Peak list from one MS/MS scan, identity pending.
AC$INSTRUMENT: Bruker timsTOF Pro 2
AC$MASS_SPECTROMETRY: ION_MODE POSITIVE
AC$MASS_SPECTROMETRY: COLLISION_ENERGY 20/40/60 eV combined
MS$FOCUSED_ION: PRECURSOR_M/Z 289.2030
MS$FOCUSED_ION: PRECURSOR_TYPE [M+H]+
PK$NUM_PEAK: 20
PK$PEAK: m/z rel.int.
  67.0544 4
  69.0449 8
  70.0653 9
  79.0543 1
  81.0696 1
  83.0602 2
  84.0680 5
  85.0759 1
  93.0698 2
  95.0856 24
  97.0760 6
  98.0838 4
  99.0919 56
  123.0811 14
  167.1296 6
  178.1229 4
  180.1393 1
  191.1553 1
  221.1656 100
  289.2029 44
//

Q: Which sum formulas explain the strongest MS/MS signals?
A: 221.1656 C13H21N2O+, 99.0919 C5H11N2+, 95.0856 C7H11+
Q: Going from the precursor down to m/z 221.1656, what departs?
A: C3H4N2
Q: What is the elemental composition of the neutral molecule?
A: C16H24N4O
Q: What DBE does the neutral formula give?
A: 7
Q: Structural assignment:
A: CN1CCN(C(=O)CC2=CCCCC2)CC1c1ncc[nH]1
